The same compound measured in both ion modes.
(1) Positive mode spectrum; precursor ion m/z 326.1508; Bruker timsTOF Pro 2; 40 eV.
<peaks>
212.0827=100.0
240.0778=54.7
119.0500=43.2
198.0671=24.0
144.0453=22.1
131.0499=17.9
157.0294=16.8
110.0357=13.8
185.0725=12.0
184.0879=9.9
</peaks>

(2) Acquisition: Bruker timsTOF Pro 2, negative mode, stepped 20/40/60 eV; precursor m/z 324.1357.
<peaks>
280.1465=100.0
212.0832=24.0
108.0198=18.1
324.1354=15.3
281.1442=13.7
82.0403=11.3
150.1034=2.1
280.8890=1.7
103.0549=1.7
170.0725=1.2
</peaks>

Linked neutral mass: 325.1435 from 326.1508 as [M+H]+, 325.1430 from 324.1357 as [M-H]-
- Formula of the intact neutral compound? C18H19N3O3
- Annotate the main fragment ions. from the [M-H]- precursor, 280.1465 C17H18N3O-, 212.0832 C12H10N3O-, 108.0198 C4H2N3O-, 82.0403 C3H4N3-
- Compound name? N-(1-cyclopentyl-1H-pyrazol-5-yl)-1-oxo-3,4-dihydro-1H-2-benzopyran-3-carboxamide
- Which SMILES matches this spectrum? O=C1OC(C(=O)Nc2ccnn2C2CCCC2)Cc2ccccc21
